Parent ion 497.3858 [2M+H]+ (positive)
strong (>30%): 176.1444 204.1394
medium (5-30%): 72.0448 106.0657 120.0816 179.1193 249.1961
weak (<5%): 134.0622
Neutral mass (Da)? 248.1889. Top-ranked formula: C15H24N2O. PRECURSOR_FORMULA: C30H49N4O2+. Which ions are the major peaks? 249.1961 C15H25N2O+; 204.1394 C13H18NO+; 179.1193 C10H15N2O+; 176.1444 C12H18N+; 134.0622 C8H8NO+; 120.0816 C8H10N+; 106.0657 C7H8N+; 72.0448 C3H6NO+. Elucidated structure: Cc1c(NCC(C)(C)C)cccc1C(=O)N(C)C. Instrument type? Bruker timsTOF Pro 2. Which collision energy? 60 eV. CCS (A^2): 230.9.
